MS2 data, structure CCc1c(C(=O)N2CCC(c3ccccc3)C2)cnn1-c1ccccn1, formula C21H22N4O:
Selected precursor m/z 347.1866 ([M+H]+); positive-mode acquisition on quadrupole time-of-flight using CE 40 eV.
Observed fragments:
<pre>
200.082, 100 "C11H10N3O+"
131.086, 33 "C10H11+"
172.088, 15 "C10H10N3+"
91.055, 13 "C7H7+"
145.076, 10
133.076, 8
155.061, 6 "C10H7N2+"
347.189, 4 "C21H23N4O+"
129.071, 4 "C10H9+"
173.072, 3 "C10H9N2O+"
78.034, 3 "C5H4N+"
116.063, 2 "C9H8+"
</pre>
